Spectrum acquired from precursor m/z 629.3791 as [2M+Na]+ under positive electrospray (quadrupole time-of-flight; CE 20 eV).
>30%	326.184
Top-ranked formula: C17H25N3O2. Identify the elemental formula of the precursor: C34H50N6NaO4+. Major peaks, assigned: 326.184 C17H25N3NaO2+.
